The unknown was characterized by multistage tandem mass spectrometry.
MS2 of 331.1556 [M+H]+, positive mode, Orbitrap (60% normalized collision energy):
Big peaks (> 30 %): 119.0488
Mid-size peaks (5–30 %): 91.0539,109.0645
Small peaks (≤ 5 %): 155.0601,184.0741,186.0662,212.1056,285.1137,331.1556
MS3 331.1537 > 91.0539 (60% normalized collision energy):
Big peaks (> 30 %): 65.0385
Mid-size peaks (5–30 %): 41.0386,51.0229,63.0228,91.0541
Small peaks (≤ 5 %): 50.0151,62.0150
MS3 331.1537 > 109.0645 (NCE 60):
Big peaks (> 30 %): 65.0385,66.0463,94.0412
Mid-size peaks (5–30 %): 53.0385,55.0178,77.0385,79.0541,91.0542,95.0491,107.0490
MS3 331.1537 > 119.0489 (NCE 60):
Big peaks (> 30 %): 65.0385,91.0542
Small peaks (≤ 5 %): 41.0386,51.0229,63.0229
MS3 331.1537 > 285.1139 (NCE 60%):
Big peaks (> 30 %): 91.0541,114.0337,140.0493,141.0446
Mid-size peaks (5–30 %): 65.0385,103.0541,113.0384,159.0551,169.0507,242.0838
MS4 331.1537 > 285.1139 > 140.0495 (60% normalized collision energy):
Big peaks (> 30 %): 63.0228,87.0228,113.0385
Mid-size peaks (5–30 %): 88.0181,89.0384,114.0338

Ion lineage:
C20H19N4O+ -(C13H12N4O)-> C7H7+
C20H19N4O+ -(C12H12N4)-> C8H7O+
C20H19N4O+ -(C2H6O)-> C18H13N4+
- Predicted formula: C20H18N4O
- Structure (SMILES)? CCn1nc(NC(=O)c2ccc(C)cc2)c2cc3ccccc3nc21
- Name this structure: N-(1-ethylpyrazolo[3,4-b]quinolin-3-yl)-4-methylbenzamide
